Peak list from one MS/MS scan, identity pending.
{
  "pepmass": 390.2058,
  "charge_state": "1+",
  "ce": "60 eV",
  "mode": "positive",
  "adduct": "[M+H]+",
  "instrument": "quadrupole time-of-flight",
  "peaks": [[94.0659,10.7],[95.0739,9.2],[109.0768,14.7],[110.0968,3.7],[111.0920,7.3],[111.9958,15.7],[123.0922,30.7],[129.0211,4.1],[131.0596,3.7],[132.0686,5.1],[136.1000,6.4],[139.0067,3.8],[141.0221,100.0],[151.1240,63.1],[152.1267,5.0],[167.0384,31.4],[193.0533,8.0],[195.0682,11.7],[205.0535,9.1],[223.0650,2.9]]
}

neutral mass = 389.1982
precursor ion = C20H29ClN5O+
fragments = 195.0682 C10H12ClN2+; 167.0384 C8H8ClN2+; 151.1240 C9H15N2+; 141.0221 C6H6ClN2+; 123.0922 C7H11N2+; 111.9958 C5H3ClN+; 109.0768 C6H9N2+; 94.0659 C6H8N+
formula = C20H28ClN5O
rdbe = 9
groups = amide, pyridine, piperidine, pyrazole, aryl chloride
smiles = Cc1nn(C)c(C)c1CC(C)NC(=O)C1CCN(c2ccc(Cl)cn2)CC1
